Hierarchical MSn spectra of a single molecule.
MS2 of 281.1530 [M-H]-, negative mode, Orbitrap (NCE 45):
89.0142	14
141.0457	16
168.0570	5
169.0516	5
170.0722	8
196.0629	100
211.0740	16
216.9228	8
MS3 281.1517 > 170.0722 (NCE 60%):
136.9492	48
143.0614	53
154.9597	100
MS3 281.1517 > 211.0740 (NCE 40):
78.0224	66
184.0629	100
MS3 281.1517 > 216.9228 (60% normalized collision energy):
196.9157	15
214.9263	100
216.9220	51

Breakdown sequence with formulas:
C15H17N6- -(C5H10)-> C10H7N6-
So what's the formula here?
C15H18N6
Structural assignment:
CCC(CC)Nc1ccc2nnc(-c3ccccn3)n2n1
